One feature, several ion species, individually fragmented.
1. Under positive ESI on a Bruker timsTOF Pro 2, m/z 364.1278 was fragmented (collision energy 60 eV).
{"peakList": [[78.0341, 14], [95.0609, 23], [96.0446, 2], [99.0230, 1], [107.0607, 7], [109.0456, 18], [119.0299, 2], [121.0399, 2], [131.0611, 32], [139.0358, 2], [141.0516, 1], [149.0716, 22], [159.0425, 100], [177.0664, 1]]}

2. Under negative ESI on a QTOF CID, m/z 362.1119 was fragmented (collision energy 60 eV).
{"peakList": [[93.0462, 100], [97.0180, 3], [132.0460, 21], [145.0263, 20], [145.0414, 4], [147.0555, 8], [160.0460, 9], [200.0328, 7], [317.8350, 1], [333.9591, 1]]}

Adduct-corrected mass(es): 363.1205 from 364.1278 as [M+H]+, 363.1192 from 362.1119 as [M-H]-.
Neutral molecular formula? C18H16F3N3O2. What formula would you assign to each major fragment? from the [M+H]+ precursor, 159.0425 C8H6F3+; 107.0607 C6H7N2+; 95.0609 C5H7N2+; 78.0341 C5H4N+. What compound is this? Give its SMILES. O=C(Nc1ccccn1)C1CC(=O)N(Cc2cccc(C(F)(F)F)c2)C1.
